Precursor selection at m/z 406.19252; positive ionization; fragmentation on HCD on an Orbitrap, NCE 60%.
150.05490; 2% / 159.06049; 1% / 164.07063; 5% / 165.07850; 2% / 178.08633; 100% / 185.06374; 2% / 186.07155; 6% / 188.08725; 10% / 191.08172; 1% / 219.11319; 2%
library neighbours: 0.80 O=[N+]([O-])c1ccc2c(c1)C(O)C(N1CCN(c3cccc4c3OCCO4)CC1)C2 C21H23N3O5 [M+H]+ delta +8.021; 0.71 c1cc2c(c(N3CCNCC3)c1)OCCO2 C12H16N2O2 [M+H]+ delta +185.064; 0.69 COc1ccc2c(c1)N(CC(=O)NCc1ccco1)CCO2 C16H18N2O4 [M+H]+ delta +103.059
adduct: [M+H]+
formula: C24H24FN3O2
fragments: 188.08725 C12H11FN+, 186.07155 C12H9FN+, 178.08633 C10H12NO2+, 164.07063 C9H10NO2+
smiles: c1ccc2c(c1N1CCN(Cc3cncc(-c4ccc(F)cc4)c3)CC1)OCCO2
name: Adoprazine
